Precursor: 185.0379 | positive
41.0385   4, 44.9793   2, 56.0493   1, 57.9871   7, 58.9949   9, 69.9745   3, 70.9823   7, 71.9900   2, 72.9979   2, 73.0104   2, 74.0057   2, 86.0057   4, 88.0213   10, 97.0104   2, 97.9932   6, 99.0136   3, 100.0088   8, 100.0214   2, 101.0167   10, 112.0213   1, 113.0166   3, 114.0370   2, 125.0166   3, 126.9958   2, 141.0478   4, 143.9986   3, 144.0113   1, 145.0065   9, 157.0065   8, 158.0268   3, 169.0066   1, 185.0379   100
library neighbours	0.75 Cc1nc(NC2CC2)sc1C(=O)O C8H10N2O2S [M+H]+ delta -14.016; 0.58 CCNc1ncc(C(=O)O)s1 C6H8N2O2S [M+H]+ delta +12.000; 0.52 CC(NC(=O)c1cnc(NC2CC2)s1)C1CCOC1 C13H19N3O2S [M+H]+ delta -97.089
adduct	[M+H]+
formula	C7H8N2O2S
groups	carboxylic acid; thiazole
smiles	O=C(O)c1cnc(NC2CC2)s1
instrument	Orbitrap ID-X, MSn scans merged into one pseudo-MS2
collision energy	NCE 20/40/45/60 merged
